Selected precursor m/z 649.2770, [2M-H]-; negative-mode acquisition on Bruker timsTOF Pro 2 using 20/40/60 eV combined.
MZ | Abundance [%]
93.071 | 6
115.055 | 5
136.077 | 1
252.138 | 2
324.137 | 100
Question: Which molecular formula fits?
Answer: C18H19N3O3
Question: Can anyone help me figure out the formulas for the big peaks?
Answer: 324.137 C18H18N3O3-; 115.055 C9H7-; 93.071 C7H9-
Question: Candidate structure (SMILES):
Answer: c12ccccc1C(C(=O)O)CC2NC(=O)CCC1(CCC#C)N=N1
